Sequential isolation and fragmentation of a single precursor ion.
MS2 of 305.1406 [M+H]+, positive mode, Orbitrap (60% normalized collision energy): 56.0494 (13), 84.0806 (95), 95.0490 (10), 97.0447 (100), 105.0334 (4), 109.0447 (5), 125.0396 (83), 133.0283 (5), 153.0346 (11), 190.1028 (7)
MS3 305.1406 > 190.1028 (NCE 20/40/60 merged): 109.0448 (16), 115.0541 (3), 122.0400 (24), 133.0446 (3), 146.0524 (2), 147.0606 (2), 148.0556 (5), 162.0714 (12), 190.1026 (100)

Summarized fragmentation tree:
C15H18FN4O2+ -(C3H5N3O2)-> C12H13FN+
- Which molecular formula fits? C15H17FN4O2
- Elucidated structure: C1CCN(C(C(=O)O)c2ccccc2F)CC1n1cncn1
